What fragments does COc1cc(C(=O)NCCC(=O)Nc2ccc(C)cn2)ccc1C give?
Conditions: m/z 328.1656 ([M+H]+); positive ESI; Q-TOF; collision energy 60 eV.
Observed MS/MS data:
149.060; 44.4 C9H9O2+ / 145.076; 8.8 C9H9N2+ / 121.065; 35.4 C8H9O+ / 109.076; 46.2 C6H9N2+ / 106.041; 12.7 / 92.049; 53.7 C6H6N+ / 91.054; 100.0 C7H7+ / 77.038; 26.8 C6H5+.
Collision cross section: 184.3
